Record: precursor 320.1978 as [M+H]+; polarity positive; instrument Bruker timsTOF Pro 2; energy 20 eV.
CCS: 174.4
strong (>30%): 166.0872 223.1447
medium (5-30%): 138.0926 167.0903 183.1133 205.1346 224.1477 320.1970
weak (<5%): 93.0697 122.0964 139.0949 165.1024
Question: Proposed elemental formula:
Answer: C17H25N3O3
Question: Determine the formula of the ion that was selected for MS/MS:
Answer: C17H26N3O3+
Question: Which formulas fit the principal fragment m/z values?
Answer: 223.1447 C12H19N2O2+; 166.0872 C9H12NO2+; 138.0926 C8H12NO+
Question: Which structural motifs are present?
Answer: alcohol; urea; pyrrolidine
Question: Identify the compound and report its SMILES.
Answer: CCC(NC(=O)N1CC2CC3CC2C1C3O)c1c(C)noc1C
